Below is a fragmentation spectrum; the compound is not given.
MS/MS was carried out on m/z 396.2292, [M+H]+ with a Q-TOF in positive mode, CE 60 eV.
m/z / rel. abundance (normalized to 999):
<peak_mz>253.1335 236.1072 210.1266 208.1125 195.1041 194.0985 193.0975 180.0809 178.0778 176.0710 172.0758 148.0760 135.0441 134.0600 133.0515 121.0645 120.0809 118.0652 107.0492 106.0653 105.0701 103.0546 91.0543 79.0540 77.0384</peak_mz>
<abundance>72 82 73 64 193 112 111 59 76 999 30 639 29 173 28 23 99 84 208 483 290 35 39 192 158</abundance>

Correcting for [M+H]+, the parent compound comes out at 396.2292 - 1.0073 = 395.2219 Da.
53 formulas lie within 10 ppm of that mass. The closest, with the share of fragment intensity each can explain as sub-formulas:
C20H30FN3O4 -0.3 ppm, 89%
C16H29N9OS +0.9 ppm, 89%
C23H29N3O3 +2.6 ppm, 97%
C17H30N7O2P +5.2 ppm, 91%
C16H26FN9O2 +6.5 ppm, 94%
With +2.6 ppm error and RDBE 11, C23H29N3O3 fits the fragments better than the alternatives.
How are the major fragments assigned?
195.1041 C14H13N+, loss of C9H17N2O3
176.0710 C10H10NO2+, loss of C13H20N2O
148.0760 C9H10NO+, loss of C14H20N2O2
134.0600 C8H8NO+, loss of C15H22N2O2
106.0653 C7H8N+, loss of C16H22N2O3
105.0701 C8H9+, loss of C15H21N3O3
79.0540 C6H7+, loss of C17H23N3O3
Pretty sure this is 3-acetamido-4-methyl-N-({3-[(2-methylmorpholin-4-yl)methyl]phenyl}methyl)benzamide, C23H29N3O3, SMILES CC(=O)Nc1cc(C(=O)NCc2cccc(CN3CCOC(C)C3)c2)ccc1C.
